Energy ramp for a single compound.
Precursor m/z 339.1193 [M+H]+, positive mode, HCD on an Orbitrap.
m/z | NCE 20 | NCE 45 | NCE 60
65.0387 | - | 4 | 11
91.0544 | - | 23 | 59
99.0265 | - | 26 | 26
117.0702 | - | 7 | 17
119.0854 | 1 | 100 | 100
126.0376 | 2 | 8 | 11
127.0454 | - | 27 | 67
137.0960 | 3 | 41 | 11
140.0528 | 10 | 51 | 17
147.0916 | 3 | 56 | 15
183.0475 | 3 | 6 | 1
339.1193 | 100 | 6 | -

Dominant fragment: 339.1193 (C16H23N2O2S2+) at low energy, 119.0854 (C9H11+) at high energy.
FRAGMENTS: 140.0528 C7H10NS+, 127.0454 C6H9NS+, 126.0376 C6H8NS+, 119.0854 C9H11+, 117.0702 C9H9+
FORMULA: C16H22N2O2S2
SMILES: Cc1nc(C)c(CCNS(=O)(=O)c2cc(C)c(C)cc2C)s1
